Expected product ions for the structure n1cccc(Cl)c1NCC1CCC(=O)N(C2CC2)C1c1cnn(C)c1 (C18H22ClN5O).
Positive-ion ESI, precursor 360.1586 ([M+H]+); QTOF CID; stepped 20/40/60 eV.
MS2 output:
• 220.146   100
• 111.995   53 <C5H3ClN+>
• 121.076   36 <C7H9N2+>
• 133.078   30
• 175.091   24
• 141.021   21
• 139.992   12
• 142.136   5
• 297.083   5
• 156.164   3
Ion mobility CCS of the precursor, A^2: 183.4
